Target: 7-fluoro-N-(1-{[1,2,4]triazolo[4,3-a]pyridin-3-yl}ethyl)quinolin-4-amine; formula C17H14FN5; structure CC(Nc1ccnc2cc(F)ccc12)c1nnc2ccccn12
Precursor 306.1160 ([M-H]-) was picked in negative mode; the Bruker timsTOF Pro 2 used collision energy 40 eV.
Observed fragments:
- picco 187.067: 119
- picco 185.049: 30
- picco 172.044: 51
- picco 160.055: 47
- picco 118.041: 999
- picco 91.030: 203
Ion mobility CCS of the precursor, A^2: 170.4
